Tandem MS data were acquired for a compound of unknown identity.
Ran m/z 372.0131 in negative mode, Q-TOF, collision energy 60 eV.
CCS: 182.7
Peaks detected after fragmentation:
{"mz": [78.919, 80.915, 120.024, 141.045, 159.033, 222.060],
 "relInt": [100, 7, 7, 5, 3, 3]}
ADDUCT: [M-H]-
NEUTRAL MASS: 373.0226
FRAGMENTS: 141.045 C9H5N2-, 78.919 Br-
FORMULA: C17H13BrFN3O
GROUPS: amide; benzene ring; pyrazole; aryl fluoride; aryl bromide
SMILES: c1(NC(=O)c2cccc(Br)c2)cnn(-c2ccccc2F)c1C
